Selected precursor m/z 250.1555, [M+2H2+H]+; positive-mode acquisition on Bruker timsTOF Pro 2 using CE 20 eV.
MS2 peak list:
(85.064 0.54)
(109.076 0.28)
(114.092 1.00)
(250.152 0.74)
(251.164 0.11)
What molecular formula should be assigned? C13H15N3O2
For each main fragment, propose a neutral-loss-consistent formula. 114.092 C6H12NO+
Inferred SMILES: Cc1noc2ncc(C(=O)NC3(C)CCC3)cc12
